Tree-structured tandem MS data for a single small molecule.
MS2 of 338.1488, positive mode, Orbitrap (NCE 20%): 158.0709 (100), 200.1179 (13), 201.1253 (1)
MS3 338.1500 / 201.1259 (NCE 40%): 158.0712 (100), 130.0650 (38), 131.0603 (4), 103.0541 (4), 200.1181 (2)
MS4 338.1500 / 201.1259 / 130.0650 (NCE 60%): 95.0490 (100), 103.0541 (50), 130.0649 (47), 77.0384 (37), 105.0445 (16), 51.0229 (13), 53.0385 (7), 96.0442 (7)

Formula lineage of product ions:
C19H20N3O3+, minus C7H5O3 gives C12H15N3+
Question: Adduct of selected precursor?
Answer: [M+H]+
Question: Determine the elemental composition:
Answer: C19H19N3O3
Question: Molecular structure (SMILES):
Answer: c1ccc(COc2cccc(O)c2C=O)c(-c2ccnn2C(C)C)n1
Question: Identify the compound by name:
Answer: Voxelotor
